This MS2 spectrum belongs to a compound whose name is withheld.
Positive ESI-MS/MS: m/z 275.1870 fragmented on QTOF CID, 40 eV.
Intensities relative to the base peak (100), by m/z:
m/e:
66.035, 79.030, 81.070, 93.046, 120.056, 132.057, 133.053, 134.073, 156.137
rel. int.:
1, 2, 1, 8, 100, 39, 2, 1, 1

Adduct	[M+H]+
Formula	C15H22N4O
Smiles	C(NCC1CCOC1C(C)C)c1cnc2cnccn12
